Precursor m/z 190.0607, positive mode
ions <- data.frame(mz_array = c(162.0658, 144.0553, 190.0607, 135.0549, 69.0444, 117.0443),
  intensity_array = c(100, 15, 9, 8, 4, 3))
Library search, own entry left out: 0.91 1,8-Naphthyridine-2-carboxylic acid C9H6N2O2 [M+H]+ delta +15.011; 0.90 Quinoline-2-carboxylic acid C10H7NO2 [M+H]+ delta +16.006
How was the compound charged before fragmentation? [M+H]+
Anyone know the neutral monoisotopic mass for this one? 189.0538
Identify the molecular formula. C9H7N3O2
Neutral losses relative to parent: CO (carbon monoxide) to 162.0658; CH2O2 (formic acid (or H2O + CO)) to 144.0553
Proposed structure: O=C(O)c1cccc(-n2cccn2)n1
MS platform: Orbitrap ID-X
CE: NCE 30%
